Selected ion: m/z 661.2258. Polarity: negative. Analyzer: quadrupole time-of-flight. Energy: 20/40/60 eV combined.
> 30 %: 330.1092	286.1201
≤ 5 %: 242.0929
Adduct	[2M-H]-
Formula	C16H17N3O5
Smiles	O=C(O)c1ccn(-c2cccc(CNC(=O)C3COCCO3)c2)n1
Name	1-(3-{[(1,4-dioxan-2-yl)formamido]methyl}phenyl)-1H-pyrazole-3-carboxylic acid
